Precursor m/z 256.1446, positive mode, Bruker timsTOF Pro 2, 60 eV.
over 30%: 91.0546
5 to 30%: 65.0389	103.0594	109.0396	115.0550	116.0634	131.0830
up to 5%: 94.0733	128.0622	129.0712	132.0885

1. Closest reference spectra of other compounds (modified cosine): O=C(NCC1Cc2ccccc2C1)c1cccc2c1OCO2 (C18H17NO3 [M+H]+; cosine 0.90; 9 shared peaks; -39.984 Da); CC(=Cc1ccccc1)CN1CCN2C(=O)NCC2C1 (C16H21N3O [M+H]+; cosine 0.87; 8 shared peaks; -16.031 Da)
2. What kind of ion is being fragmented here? [M+H]+
3. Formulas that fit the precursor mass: C15H17N3O (+0.6 ppm), C10H17F4N3 (+5.7 ppm), C8H14FN9 (+6.7 ppm); 11 CHNOPSFCl formulas within 10 ppm
4. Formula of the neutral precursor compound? C15H17N3O
5. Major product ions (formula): 116.0634 C9H8+; 109.0396 C5H5N2O+; 91.0546 C7H7+
6. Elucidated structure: Cn1cc(C(=O)NC2CCCc3ccccc32)cn1
